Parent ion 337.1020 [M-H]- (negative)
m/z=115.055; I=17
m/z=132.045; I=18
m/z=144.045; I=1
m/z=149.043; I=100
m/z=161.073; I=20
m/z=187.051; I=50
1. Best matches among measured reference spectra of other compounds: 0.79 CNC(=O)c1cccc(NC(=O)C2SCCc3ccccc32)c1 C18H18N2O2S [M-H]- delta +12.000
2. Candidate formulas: C19H18N2O2S (+1.1 ppm), C10H22Cl2F2N4O2 (+1.4 ppm), C14H18F4N2OS (+5.0 ppm), C13H18ClF3N4O (-8.4 ppm); 79 CHNOPSFCl formulas within 10 ppm
3. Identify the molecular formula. C19H18N2O2S
4. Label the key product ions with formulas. 187.051 C10H7N2O2-, 161.073 C9H9N2O-, 149.043 C9H9S-
5. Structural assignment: O=C1NCCc2ccc(NC(=O)C3SCCc4ccccc43)cc21
6. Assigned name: N-(1-oxo-1,2,3,4-tetrahydroisoquinolin-7-yl)-3,4-dihydro-1H-2-benzothiopyran-1-carboxamide
7. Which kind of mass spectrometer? Bruker timsTOF Pro 2
8. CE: 40 eV
9. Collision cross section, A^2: 187.1
